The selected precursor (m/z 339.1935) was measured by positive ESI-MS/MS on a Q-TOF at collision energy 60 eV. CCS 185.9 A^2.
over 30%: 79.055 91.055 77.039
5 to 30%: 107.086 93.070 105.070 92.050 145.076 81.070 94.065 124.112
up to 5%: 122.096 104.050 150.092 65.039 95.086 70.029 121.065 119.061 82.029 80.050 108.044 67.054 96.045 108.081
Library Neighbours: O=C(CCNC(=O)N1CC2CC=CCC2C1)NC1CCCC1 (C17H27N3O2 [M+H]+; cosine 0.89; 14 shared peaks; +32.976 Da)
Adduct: [M+H]+
Neutral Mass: 338.1855
Formula: C18H22N6O
Precursor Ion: C18H23N6O+
Groups: urea; benzene ring; pyrrolidine
Smiles: CC(NC(=O)N1CC2CC=CCC2C1)c1nnnn1-c1ccccc1
